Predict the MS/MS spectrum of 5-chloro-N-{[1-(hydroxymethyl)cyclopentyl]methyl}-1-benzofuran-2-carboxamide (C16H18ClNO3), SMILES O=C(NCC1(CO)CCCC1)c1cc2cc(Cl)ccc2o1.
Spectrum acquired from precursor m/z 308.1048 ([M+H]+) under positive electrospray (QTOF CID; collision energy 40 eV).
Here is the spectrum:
196.017:155[C9H7ClNO2+] 178.990:999[C9H4ClO2+] 153.011:85[C8H6ClO+] 125.016:99[C7H6Cl+] 123.000:96[C7H4Cl+] 95.086:275[C7H11+] 93.071:32[C7H9+]
Collision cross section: 174.8
